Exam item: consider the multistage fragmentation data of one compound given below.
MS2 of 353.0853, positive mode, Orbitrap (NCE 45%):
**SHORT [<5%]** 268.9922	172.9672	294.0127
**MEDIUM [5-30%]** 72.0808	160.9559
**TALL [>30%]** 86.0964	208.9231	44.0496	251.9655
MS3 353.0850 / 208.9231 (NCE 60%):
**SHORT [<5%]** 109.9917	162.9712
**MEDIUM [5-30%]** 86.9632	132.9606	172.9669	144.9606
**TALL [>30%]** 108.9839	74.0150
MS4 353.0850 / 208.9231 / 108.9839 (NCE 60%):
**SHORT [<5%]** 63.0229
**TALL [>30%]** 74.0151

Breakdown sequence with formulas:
C14H23Cl2N2O2S+, minus C8H20N2 gives C6H3Cl2O2S+, minus ClHO2S gives C6H2Cl+
Selected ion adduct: [M+H]+
Which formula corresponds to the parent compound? C14H22Cl2N2O2S
Give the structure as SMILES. CC(C)NCCN(C(C)C)S(=O)(=O)c1ccc(Cl)cc1Cl
